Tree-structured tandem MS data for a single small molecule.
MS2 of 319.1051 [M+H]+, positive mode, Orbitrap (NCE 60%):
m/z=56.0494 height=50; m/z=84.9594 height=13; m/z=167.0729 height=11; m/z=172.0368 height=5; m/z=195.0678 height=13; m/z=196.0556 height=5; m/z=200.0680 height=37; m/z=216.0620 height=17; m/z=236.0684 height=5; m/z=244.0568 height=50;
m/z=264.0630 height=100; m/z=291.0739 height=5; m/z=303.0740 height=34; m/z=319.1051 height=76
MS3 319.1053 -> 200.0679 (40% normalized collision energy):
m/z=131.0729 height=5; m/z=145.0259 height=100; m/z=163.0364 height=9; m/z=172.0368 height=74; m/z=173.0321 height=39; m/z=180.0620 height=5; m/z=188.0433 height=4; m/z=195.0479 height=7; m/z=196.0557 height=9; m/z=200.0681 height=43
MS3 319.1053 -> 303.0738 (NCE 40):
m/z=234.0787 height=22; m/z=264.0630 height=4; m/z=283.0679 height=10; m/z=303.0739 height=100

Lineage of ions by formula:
C17H14F3N2O+ -(CH4)-> C16H10F3N2O+
{"formula": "C17H13F3N2O", "smiles": "CCc1nc(=O)c2ccccc2n1-c1cccc(C(F)(F)F)c1"}
